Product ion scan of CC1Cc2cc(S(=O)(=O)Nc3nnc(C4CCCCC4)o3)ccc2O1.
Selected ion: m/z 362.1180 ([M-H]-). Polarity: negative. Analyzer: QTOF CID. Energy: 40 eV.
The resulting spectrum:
237.0341 [999] / 197.0278 [363] "C9H9O3S-" / 133.0658 [71] "C9H9O-" / 103.9680 [34] / 165.0903 [27] / 173.0719 [24]
